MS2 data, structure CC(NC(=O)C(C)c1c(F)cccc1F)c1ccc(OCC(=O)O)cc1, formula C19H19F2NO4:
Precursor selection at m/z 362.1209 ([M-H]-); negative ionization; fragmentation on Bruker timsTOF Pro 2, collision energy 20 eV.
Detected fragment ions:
big peaks (30-100%): [362.122; 119.050; 164.052]
mid-size peaks (5-30%): [304.117; 184.058]
small peaks (0-5%): [133.066; 298.126]
